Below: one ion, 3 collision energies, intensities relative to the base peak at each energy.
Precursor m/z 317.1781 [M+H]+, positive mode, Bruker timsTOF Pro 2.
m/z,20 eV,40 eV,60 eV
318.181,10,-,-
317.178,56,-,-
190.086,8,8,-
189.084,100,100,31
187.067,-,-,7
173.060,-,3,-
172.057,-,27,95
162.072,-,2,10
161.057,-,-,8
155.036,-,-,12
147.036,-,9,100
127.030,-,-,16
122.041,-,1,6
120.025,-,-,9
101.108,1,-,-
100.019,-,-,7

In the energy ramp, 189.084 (C11H10FN2+) starts as the base peak and 147.036 (C8H4FN2+) ends as it.
1. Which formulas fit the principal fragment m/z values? 189.084 C11H10FN2+; 172.057 C11H7FN+; 162.072 C10H9FN+; 147.036 C8H4FN2+
2. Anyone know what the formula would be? C17H21FN4O
3. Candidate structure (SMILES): CN1CCN(C(=O)C2CCCN2c2cccc(F)c2C#N)CC1
4. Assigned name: 2-fluoro-6-[2-(4-methylpiperazine-1-carbonyl)pyrrolidin-1-yl]benzonitrile
